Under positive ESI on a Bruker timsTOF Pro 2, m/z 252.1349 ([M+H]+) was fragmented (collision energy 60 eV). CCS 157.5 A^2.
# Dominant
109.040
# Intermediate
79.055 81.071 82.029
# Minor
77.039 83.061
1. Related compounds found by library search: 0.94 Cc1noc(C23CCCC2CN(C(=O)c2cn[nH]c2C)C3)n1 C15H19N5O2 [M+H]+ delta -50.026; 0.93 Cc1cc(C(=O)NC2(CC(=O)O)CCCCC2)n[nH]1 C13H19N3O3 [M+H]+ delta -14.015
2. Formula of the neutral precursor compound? C12H17N3O3
3. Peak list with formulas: 109.040 C5H5N2O+; 82.029 C4H4NO+; 81.071 C6H9+; 79.055 C6H7+; 77.039 C6H5+
4. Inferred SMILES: Cc1[nH]ncc1C(=O)NC1CCC(C(=O)O)CC1
